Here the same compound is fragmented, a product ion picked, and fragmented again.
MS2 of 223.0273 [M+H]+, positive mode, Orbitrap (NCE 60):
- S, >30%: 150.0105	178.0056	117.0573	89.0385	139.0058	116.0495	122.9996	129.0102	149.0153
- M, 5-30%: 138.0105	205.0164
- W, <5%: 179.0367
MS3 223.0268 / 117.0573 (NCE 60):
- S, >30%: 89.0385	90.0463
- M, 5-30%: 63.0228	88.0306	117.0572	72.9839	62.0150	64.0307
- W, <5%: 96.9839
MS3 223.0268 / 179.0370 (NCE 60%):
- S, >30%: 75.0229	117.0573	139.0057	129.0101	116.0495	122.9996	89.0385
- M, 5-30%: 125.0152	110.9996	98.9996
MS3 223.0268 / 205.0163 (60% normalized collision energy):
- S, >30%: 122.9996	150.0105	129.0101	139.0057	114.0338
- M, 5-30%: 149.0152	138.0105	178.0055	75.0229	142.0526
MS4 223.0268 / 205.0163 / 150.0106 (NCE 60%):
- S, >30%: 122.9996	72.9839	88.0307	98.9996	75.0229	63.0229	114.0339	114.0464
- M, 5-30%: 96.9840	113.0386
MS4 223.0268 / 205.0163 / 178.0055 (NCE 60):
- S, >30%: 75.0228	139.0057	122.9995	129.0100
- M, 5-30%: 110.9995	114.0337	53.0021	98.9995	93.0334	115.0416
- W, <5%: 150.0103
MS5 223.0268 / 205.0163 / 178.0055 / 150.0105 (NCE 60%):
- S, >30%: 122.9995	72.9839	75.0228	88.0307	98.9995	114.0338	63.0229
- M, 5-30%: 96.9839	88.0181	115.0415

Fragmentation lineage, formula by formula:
C10H8ClN2O2+, minus CO2 gives C9H8ClN2+
C10H8ClN2O2+, minus H2O gives C10H6ClN2O+, minus C2HNO gives C8H5ClN+
C10H8ClN2O2+, minus H2O gives C10H6ClN2O+, minus CHN gives C9H5ClNO+, minus CO gives C8H5ClN+
Question: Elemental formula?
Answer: C10H7ClN2O2
Question: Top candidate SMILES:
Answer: O=C(O)c1cn[nH]c1-c1ccccc1Cl
